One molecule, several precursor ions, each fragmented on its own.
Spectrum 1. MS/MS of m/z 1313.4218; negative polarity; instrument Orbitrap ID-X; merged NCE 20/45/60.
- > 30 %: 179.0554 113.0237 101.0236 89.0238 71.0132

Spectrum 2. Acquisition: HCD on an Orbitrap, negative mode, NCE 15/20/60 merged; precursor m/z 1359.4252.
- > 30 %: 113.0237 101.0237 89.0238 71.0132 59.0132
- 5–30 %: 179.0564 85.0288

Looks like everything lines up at 1314.4291 from 1313.4218 as [M-H]-, 1314.4270 from 1359.4252 as [M+HCOO]- neutral.
Formula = C48H82O41
Fragments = from the [M+HCOO]- precursor, 113.0237 C5H5O3-; 101.0237 C4H5O3-; 89.0238 C3H5O3-; 71.0132 C3H3O2-; 59.0132 C2H3O2-
Smiles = OCC1OC(OC2(COC3(COC4(COC5(COC6(COC7(COC8(CO)OC(CO)C(O)C8O)OC(CO)C(O)C7O)OC(CO)C(O)C6O)OC(CO)C(O)C5O)OC(CO)C(O)C4O)OC(CO)C(O)C3O)OC(CO)C(O)C2O)C(O)C(O)C1O
Name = Fructo-oligosaccharide DP8/GF7
